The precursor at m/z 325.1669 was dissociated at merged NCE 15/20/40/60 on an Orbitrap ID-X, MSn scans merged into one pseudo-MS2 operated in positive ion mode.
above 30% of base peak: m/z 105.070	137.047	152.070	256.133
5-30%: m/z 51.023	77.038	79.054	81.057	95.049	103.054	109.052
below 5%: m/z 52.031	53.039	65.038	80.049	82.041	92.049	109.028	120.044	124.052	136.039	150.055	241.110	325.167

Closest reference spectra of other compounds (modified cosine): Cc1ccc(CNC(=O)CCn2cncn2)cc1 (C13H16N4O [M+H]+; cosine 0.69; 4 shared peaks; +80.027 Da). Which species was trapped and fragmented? [M+H]+. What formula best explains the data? C18H20N4O2. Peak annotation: 256.133 C16H18NO2+; 152.070 C8H10NO2+; 120.044 C7H6NO+; 105.070 C8H9+; 103.054 C8H7+; 95.049 C6H7O+; 79.054 C6H7+; 77.038 C6H5+. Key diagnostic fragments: 77.038 = phenyl. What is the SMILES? COc1cc(CNn2cnnc2)ccc1OCCc1ccccc1.
